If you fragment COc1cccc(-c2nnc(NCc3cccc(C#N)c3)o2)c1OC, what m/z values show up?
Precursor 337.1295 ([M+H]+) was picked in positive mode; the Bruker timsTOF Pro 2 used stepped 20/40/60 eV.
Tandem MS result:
337.131  100 / 116.050  49 / 165.055  24 / 89.039  16 / 122.037  13 / 137.050  8 / 121.029  6 / 131.062  6
CCS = 185.1
